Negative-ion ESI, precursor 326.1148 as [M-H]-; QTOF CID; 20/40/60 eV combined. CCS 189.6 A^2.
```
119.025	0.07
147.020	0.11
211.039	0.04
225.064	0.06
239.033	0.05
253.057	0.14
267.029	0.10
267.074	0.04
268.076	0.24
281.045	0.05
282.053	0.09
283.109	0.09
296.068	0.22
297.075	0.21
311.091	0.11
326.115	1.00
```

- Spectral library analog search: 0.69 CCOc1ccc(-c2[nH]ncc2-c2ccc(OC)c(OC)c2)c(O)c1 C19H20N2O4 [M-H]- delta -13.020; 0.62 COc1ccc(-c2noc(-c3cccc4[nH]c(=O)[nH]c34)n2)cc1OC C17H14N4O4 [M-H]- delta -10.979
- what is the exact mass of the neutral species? 327.1219
- Molecular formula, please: C17H17N3O4
- SMILES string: CCc1cc(-c2nc(-c3ccc(OC)c(OC)c3)no2)cc(=O)[nH]1
